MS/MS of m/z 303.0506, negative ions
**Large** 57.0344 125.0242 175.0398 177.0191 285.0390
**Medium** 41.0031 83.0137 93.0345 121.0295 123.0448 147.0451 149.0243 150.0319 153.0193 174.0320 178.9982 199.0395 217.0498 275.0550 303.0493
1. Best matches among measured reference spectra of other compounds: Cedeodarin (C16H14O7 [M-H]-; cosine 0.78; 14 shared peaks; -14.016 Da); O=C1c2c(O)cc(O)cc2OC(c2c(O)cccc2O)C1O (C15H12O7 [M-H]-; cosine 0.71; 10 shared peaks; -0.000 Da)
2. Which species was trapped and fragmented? [M-H]-
3. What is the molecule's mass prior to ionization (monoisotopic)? 304.0583
4. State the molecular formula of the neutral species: C15H12O7
5. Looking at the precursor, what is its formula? C15H11O7-
6. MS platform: Orbitrap ID-X, MSn scans merged into one pseudo-MS2
7. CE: NCE 20/30/40/60 merged
